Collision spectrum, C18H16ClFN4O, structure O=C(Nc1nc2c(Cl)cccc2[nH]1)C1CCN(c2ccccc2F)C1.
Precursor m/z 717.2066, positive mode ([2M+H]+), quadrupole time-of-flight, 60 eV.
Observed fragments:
168.0331: 80.4%
192.0816: 100.0%
